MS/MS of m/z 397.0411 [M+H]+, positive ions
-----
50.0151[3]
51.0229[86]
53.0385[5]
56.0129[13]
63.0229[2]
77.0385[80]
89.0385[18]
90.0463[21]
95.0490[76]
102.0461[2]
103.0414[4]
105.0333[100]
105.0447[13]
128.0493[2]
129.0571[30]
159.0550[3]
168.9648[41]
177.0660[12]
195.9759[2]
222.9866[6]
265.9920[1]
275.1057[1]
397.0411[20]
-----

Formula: C17H13BrN6O
Fragments: 168.9648 C7H6Br+, 90.0463 C7H6+, 89.0385 C7H5+, 77.0385 C6H5+
Diagnostic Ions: 77.0385 = phenyl
Smiles: n1oc(-c2ccccc2)nc1Cn1nnc(Cc2ccccc2Br)n1
Instrument: Orbitrap ID-X, MSn scans merged into one pseudo-MS2
Collision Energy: NCE 20/30/40/60 merged
